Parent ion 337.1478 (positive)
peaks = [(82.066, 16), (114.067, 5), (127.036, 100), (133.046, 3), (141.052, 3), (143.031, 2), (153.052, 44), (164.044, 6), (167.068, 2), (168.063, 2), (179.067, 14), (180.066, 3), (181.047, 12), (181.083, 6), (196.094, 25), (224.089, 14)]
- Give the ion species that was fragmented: [M+H]+
- neutral_monoisotopic_mass: 336.1398
- MolecularFormula: C16H18F2N4O2
- Structure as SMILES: Cc1nc(CNC(=O)N2CCCCC2c2ccc(F)cc2F)no1
- Instrument: Bruker timsTOF Pro 2
- CE: 40 eV
- Collision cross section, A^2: 174.0
